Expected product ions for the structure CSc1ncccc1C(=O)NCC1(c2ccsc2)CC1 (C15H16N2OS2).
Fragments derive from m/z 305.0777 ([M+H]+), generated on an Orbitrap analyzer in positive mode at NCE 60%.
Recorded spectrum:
m/z|Relative
44.979|0.05
58.995|0.08
65.038|0.04
78.033|0.11
80.049|0.24
96.044|1.00
97.010|0.37
103.054|0.09
109.010|0.64
124.021|0.78
137.042|0.07
152.016|0.80
